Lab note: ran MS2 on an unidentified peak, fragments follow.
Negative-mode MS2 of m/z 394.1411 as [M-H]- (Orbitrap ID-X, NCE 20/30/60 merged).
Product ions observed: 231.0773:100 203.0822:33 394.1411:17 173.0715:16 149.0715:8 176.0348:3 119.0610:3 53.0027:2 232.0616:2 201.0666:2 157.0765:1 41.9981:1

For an [M-H]- ion, the uncharged species has mass 394.1411 + 1.0073 = 395.1484 Da.
A 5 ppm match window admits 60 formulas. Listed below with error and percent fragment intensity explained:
C12H23FN7O5P +0.4 ppm, 100%
C21H21N3O5 +0.6 ppm, 100%
C14H21N9O3S -1.1 ppm, 100%
C11H19F2N9O5 +1.7 ppm, 99%
C18H22FN3O6 -2.2 ppm, 100%
Tie-break: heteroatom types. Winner C21H21N3O5 (+0.6 ppm, RDBE 13); runner-up C14H21N9O3S needs more element kinds.
Here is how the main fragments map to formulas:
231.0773 C12H11N2O3-, loss of C9H9NO2
203.0822 C11H11N2O2-, loss of C10H9NO3
173.0715 C10H9N2O-, loss of C11H11NO4
149.0715 C8H9N2O-, loss of C13H11NO4
This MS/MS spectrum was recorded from O=C(Nc1cnc2c(c1)COCC2)C1CC(=O)N(c2ccc3c(c2)OCCO3)C1, which has the formula C21H21N3O5.
WARNING: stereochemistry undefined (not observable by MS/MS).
